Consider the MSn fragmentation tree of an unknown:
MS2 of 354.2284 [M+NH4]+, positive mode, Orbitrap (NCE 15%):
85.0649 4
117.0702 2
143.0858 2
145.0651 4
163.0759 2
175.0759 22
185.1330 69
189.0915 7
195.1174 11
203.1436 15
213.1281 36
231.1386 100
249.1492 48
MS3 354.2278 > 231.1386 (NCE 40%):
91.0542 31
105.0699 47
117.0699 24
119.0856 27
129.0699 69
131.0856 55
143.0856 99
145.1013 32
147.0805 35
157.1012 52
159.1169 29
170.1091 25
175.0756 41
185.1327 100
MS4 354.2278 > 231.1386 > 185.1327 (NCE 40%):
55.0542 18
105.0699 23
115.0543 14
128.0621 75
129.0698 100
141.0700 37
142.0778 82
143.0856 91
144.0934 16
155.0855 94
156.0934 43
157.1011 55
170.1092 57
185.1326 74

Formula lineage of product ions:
C19H32NO5+ -(C4H13NO3)-> C15H19O2+ -(CH2O2)-> C14H17+
- What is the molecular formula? C19H28O5
- Proposed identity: 6-O-Isobutyrylbritannilactone
- Predicted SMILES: C=C1C(=O)OC2CC(C)=C(C(C)CCCO)C(OC(=O)C(C)C)C12
- Source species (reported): Pentanema britannicum, Inula japonica
